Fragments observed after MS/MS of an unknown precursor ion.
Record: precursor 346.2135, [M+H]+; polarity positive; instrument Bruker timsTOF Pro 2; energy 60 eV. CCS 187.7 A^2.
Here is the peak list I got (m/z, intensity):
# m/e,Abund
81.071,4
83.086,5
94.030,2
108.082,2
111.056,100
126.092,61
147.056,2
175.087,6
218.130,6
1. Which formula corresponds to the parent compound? C19H27N3O3
2. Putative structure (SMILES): Oc1ccncc1NC(=O)C1CCC(NC(=O)CC2CCCC2)CC1
